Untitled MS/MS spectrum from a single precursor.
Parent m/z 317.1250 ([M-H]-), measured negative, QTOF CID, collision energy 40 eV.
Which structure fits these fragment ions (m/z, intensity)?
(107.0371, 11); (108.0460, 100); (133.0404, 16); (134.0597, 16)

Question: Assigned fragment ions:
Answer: 134.0597 C8H8NO-; 133.0404 C7H5N2O-; 108.0460 C6H6NO-
Question: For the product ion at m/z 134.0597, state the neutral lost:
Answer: C7H9N3O3
Question: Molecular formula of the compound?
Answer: C15H18N4O4
Question: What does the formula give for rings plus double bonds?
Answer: 9
Question: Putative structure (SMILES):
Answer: Cc1nc(O)ccc1C(=O)NC1COCC1Oc1cnn(C)c1
Question: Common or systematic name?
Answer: 6-hydroxy-2-methyl-N-[(3S,4S)-4-[(1-methyl-1H-pyrazol-4-yl)oxy]oxolan-3-yl]pyridine-3-carboxamide
